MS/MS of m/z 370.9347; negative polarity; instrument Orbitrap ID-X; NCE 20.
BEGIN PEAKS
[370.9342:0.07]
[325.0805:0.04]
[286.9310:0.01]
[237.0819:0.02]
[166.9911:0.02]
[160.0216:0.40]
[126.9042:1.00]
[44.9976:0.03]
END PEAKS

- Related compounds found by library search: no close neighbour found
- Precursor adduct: [M-H]-
- Deduce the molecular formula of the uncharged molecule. C12H9IN2O2S
- Identify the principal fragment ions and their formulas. 126.9042 I-
- Key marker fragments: 126.9042 = iodide
- Equivalents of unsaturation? 9
- Which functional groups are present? amide; benzene ring; thiophene
- Canonical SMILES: O=C(NNC(=O)c1ccccc1I)c1cccs1
